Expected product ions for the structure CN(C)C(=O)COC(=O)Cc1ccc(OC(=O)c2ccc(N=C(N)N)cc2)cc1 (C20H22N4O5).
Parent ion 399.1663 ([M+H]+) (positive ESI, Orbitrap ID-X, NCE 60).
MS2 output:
m/z: 120.0442 145.0395 104.0703 162.0661 135.0789 86.0597 58.0649 46.0649
rel. int.: 1.000 0.339 0.272 0.265 0.113 0.107 0.090 0.087
ann: - [C8H5N2O+] [C4H10NO2+] [C8H8N3O+] [C7H9N3+] [C4H8NO+] [C3H8N+] [C2H8N+]
